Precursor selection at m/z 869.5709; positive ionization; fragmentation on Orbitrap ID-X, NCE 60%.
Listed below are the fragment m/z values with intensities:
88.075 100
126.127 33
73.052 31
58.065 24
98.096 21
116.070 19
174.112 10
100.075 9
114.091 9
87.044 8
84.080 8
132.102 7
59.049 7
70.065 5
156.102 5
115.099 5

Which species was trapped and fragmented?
[M+H]+
Formula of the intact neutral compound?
C46H80N2O13
Resolved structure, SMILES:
CCC1OC(=O)CC(O)C(C)C(OC2OC(C)C(O)C(N(C)C)C2O)C(CCN2CC(C)CC(C)C2)CC(C)C(=O)C=CC(C)=CC1COC1OC(C)C(O)C(OC)C1OC
Identified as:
Tilmicosin
